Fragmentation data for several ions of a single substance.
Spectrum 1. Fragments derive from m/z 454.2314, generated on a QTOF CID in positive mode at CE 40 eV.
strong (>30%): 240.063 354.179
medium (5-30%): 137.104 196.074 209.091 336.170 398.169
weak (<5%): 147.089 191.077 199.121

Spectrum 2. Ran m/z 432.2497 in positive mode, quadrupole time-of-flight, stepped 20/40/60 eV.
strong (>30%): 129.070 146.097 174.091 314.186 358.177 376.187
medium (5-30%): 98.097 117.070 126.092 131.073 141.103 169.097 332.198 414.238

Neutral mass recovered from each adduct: 431.2422 from 454.2314 as [M+Na]+, 431.2424 from 432.2497 as [M+H]+.
Provide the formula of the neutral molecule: C23H33N3O5
Annotate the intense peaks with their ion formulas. from the [M+Na]+ precursor, 398.169 C19H25N3NaO5+; 354.179 C18H25N3NaO3+; 240.063 C12H11NNaO3+; 196.074 C11H11NNaO+; 137.104 C6H14N2Na+
Q: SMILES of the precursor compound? CC(C)(C)OC(=O)N1CCCCC1CNC(=O)C(=O)N1CCc2ccccc2C1CO
